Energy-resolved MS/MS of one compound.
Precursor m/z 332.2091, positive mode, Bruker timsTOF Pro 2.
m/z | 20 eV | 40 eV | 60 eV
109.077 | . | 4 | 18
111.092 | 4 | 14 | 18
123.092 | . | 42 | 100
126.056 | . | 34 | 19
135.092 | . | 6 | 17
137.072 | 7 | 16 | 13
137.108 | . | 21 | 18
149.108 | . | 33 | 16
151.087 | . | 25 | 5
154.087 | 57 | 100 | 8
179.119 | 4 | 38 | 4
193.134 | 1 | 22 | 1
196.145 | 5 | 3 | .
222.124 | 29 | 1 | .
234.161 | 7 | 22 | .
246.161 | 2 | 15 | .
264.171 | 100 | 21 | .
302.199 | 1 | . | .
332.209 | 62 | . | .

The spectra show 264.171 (C14H22N3O2+) as the strongest signal at low energy, with 123.092 (C7H11N2+) taking its place at high energy.
adduct: [M+H]+
fragments: 264.171 C14H22N3O2+; 246.161 C14H20N3O+; 234.161 C13H20N3O+; 222.124 C11H16N3O2+; 179.119 C10H15N2O+; 154.087 C8H12NO2+; 151.087 C8H11N2O+; 149.108 C9H13N2+
formula: C17H25N5O2
smiles: Cc1nn(C)c(C)c1C1OCCC1NC(=O)CCCn1ccnc1
